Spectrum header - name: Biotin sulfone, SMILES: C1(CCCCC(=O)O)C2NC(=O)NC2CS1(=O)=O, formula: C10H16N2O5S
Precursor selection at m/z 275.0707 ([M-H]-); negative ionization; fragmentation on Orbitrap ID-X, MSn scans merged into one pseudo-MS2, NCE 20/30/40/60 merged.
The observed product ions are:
41.9982(263);
63.9622(675);
95.0503(187);
97.0659(239);
115.0762(193);
150.0921(999);
168.1027(816);
188.0745(151);
211.1080(237);
214.0535(159);
232.0640(442);
275.0699(572)
